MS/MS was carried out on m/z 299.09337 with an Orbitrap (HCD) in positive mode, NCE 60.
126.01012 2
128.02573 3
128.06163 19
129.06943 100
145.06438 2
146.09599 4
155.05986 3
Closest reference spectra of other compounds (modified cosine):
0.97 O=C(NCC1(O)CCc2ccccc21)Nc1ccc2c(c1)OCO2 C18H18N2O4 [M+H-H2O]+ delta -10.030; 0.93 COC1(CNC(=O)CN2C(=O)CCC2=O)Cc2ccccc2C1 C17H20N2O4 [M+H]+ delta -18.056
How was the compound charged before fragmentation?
[M+H-H2O]+
Enter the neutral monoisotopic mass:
316.0979
Candidate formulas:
C10H14ClFN8O (+1.1 ppm), C7H15ClF2N8O2 (-2.5 ppm), C16H17N2O3P (-3.2 ppm), C17H17ClN2O2 (-3.8 ppm), C15H16ClF3N2 (+3.9 ppm); 33 CHNOPSFCl formulas within 5 ppm
What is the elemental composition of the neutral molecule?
C17H17ClN2O2
Main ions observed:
146.09599 C10H12N+; 129.06943 C10H9+; 128.06163 C10H8+; 128.02573 C6H7ClN+
Report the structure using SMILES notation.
O=C(NCC1(O)CCc2ccccc21)Nc1ccccc1Cl
